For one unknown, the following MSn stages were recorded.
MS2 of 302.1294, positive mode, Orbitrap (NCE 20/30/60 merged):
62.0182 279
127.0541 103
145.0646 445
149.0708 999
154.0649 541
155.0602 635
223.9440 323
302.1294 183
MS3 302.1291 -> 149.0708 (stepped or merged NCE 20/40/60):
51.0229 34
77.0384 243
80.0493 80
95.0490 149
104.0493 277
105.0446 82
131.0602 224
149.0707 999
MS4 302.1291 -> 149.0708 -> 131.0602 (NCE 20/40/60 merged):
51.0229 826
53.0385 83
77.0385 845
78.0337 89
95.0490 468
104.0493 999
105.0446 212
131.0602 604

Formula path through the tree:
C19H16N3O+ -(C11H7N)-> C8H9N2O+ -(H2O)-> C8H7N2+
So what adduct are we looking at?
[M+H]+
What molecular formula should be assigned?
C19H15N3O
Give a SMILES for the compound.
Cc1cc(C)n(N=Cc2ccc3ccccc3c2)c(=O)c1C#N
